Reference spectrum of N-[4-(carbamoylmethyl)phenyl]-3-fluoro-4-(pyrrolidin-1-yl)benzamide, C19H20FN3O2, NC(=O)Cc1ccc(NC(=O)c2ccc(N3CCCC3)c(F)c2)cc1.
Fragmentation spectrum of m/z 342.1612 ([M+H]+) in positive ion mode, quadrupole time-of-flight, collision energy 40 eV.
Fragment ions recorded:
strong (>30%): 192.083
medium (5-30%): 164.088
weak (<5%): 150.036
CCS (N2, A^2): 188.9
